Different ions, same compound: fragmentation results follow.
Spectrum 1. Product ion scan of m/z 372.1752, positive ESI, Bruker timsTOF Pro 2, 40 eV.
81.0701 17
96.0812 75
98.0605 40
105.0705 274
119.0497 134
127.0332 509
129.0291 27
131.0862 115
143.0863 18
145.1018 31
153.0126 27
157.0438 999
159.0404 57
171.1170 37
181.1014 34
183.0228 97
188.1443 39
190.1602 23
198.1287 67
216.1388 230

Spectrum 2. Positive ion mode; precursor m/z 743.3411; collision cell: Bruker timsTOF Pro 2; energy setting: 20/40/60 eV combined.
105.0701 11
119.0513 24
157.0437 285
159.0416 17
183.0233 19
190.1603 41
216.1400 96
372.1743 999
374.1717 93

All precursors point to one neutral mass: 371.1679 from 372.1752 as [M+H]+, 371.1669 from 743.3411 as [2M+H]+.
Top-ranked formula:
C20H25N3O2S
Annotate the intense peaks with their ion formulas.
from the [2M+H]+ precursor, 372.1743 C20H26N3O2S+; 216.1400 C14H18NO+; 190.1603 C13H20N+; 157.0437 C6H9N2OS+
Report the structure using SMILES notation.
c1(C)cccc(C2CCCCCN2C(=O)Nc2nc3c(s2)COCC3)c1
What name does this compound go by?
2-(3-methylphenyl)-N-{4H,6H,7H-pyrano[4,3-d][1,3]thiazol-2-yl}azepane-1-carboxamide
